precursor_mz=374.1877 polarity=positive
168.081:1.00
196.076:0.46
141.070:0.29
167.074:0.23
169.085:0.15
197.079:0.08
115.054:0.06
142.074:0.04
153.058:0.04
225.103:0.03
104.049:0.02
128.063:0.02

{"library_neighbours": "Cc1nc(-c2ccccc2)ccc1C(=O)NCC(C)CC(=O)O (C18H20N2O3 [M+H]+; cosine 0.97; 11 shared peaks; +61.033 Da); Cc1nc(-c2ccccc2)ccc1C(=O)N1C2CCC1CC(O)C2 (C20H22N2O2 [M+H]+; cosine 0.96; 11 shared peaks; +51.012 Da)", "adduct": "[M+H]+", "candidate_formulas": "C15H27F4N3OS (-1.8 ppm), C23H23N3O2 (+3.7 ppm), C16H30ClF2NO4 (-7.3 ppm), C11H28ClN7O5 (-9.7 ppm); 67 CHNOPSFCl formulas within 10 ppm", "formula": "C23H23N3O2", "precursor_ion": "C23H24N3O2+", "smiles": "CCc1ccccc1NC(=O)CNC(=O)c1ccc(-c2ccccc2)nc1C", "instrument": "Bruker timsTOF Pro 2", "collision_energy": "60 eV", "ccs": "205.5"}
